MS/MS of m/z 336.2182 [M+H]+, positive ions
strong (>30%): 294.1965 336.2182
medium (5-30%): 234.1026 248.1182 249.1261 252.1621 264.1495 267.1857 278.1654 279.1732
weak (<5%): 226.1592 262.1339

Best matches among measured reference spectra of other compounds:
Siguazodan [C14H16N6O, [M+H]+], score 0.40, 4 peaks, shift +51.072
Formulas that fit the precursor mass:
C20H25N5 (-0.2 ppm), C17H34FNS2 (-2.2 ppm), C17H26FN5O (-3.6 ppm), C19H29NO4 (+3.8 ppm), C17H31F2NOS (+4.4 ppm); 8 CHNOPSFCl formulas within 5 ppm
Empirical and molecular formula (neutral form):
C20H25N5
Any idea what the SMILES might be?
CC(C)(C)c1cc(C(N)=NC#N)nc(-c2cc(C(C)(C)C)ccn2)c1
Instrument:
Orbitrap ID-X, MSn scans merged into one pseudo-MS2
Energy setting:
merged NCE 20/40/45/60
